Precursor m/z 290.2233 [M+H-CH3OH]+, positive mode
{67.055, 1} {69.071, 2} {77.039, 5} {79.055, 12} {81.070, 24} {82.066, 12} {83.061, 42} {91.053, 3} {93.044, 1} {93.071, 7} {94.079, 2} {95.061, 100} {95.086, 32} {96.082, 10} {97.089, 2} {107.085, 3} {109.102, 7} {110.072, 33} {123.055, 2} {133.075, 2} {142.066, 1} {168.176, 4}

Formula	C18H31N3O2
Precursor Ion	C17H28N3O+
Smiles	n1cc(C(OC)C(=O)NC2CCC(C(C)(C)CC)CC2)cn1C
Instrument	Bruker timsTOF Pro 2
Collision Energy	60 eV
Ccs	182.8
